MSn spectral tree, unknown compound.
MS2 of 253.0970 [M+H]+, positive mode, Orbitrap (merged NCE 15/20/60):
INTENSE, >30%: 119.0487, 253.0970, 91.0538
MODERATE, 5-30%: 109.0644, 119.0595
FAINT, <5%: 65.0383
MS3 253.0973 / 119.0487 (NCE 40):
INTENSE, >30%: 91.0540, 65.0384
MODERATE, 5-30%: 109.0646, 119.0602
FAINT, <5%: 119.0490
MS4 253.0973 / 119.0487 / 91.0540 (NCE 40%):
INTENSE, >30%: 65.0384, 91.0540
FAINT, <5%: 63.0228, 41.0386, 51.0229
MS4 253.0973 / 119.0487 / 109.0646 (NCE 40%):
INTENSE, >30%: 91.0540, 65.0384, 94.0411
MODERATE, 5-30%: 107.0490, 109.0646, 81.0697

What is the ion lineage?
C15H13N2O2+, minus C7H6N2O gives C8H7O+, minus CO gives C7H7+
Based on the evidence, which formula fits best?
C15H12N2O2
Propose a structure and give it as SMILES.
Cc1ccc(C(=O)Nc2noc3ccccc23)cc1
Known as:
BAMB-4
